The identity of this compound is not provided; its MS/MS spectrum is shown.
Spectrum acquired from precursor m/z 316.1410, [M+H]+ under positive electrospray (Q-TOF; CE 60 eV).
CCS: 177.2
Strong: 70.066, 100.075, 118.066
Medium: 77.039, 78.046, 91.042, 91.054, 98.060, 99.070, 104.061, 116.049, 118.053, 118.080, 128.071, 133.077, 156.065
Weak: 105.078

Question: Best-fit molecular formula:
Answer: C15H17N5O3
Question: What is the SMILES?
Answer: Cc1ccc(-c2nnn(CC(=O)N3CCCC3C(=O)O)n2)cc1
